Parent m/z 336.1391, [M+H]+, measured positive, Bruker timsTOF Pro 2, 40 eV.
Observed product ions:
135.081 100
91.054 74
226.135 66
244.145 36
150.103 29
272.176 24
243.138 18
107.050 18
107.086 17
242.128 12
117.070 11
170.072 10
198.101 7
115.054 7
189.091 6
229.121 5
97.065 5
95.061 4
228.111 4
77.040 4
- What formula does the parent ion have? C16H22N3O3S+
- Note: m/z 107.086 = C8H11+
- Any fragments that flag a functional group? 91.054 = benzyl/tropylium; 77.040 = phenyl
- Top-ranked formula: C16H21N3O3S
- Functional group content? benzene ring
- Inferred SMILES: CCOc1ccccc1CS(=O)(=O)c1nnc2n1CCCCC2
